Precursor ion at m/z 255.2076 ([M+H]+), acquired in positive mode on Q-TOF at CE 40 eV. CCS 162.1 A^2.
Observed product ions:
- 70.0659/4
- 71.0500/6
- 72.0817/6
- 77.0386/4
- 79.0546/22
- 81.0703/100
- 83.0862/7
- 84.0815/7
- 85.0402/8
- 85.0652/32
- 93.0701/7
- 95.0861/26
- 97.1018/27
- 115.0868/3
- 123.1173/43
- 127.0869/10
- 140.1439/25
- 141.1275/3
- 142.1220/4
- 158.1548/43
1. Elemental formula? C14H26N2O2
2. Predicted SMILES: CC(C)(C)C1OCCC1CNC(=O)NCC1CC1
